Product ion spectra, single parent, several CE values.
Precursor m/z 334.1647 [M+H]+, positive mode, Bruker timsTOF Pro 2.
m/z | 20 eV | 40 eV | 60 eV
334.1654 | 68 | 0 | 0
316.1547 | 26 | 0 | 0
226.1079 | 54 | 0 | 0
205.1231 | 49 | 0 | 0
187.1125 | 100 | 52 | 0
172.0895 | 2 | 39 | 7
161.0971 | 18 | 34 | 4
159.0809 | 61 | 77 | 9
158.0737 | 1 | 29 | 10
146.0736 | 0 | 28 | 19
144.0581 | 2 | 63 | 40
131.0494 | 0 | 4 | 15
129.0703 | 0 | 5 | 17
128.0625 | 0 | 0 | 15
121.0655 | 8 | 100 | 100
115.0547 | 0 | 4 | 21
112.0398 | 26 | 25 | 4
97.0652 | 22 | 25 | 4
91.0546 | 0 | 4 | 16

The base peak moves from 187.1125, C13H15O+, at the lowest energy to 121.0655, C8H9O+, at the highest.
{"fragments": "316.1547 C18H22NO4+; 226.1079 C11H16NO4+; 205.1231 C13H17O2+; 187.1125 C13H15O+; 172.0895 C12H12O+; 161.0971 C11H13O+; 159.0809 C11H11O+; 158.0737 C11H10O+", "formula": "C18H23NO5", "smiles": "COc1ccc(C2(CNC(=O)C3CC3C(=O)O)CCOCC2)cc1"}
